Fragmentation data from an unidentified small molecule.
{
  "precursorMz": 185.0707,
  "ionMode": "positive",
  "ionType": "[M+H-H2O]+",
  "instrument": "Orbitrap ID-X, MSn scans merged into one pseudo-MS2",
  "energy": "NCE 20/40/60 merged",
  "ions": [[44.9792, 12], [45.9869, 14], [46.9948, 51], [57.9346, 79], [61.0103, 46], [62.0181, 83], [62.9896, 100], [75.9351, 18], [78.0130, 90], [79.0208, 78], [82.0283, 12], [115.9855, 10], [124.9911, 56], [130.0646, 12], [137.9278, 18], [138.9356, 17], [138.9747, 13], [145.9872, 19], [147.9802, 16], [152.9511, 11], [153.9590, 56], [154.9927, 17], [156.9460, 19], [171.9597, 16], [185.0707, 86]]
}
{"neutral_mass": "202.0742", "precursor_ion": "C11H9N2O+", "formula": "C11H10N2O2", "rdbe": "8", "class": "Benzodiazines", "np_class": "Alkaloids > Anthranilic acid alkaloids > Quinazoline alkaloids", "groups": "alcohol; benzene ring; pyrimidine", "name": "Vasicinone", "smiles": "O=c1c2ccccc2nc2n1CCC2O"}
